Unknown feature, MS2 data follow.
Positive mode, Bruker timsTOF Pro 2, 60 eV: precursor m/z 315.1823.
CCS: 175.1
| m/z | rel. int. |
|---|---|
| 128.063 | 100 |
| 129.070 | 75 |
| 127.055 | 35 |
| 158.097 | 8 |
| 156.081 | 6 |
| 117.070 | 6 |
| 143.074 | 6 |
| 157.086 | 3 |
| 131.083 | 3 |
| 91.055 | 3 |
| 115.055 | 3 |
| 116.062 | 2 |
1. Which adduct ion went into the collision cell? [M+H]+
2. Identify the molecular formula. C17H22N4O2
3. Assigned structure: CN(C)c1noc(CN2CCOC3(CCc4ccccc43)C2)n1
4. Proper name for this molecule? 5-({2,3-dihydrospiro[indene-1,2'-morpholin]-4'-yl}methyl)-N,N-dimethyl-1,2,4-oxadiazol-3-amine
